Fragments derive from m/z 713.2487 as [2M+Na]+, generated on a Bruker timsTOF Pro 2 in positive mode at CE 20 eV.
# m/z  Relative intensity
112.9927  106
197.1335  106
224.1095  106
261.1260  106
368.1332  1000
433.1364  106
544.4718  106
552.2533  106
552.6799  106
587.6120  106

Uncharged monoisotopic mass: 345.1300
Q: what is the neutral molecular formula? C15H18F3N3O3
Proposed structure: O(C)C(=O)c1ccc(C(F)(F)F)nc1NC1CCCC1C(=O)NC
Exam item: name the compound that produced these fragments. methyl 2-{[2-(methylcarbamoyl)cyclopentyl]amino}-6-(trifluoromethyl)pyridine-3-carboxylate
